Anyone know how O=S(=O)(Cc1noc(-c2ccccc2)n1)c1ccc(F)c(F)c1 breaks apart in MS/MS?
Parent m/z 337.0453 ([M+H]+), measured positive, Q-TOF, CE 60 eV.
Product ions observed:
**>30%** 77.0391, 105.0340
**5-30%** 103.0421, 104.0493, 129.0577
**<5%** 128.0501, 132.9924, 160.9877
